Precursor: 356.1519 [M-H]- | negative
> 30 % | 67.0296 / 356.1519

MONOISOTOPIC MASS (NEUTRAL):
357.1590
Predicted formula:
C21H19N5O
For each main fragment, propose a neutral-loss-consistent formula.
67.0296 C3H3N2-
Any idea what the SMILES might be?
n1ccn(Cc2cccc(C(=O)Nc3ccc(Cn4ccnc4)cc3)c2)c1
MS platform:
Orbitrap ID-X
CE:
NCE 20
